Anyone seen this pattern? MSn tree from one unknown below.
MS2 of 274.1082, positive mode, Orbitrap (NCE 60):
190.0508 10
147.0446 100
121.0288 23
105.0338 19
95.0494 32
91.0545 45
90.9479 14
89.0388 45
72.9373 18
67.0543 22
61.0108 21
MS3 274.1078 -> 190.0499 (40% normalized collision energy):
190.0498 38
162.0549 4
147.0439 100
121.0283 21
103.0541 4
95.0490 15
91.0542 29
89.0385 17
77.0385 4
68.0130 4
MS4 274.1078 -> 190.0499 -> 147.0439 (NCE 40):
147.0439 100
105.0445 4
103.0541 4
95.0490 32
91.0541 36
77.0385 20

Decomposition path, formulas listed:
C15H16NO4+ -(C5H8O)-> C10H8NO3+ -(CHNO)-> C9H7O2+
Adduct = [M+H]+
Formula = C15H15NO4
Smiles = O=C(NCC1(O)CCC1)c1cc(=O)c2ccccc2o1
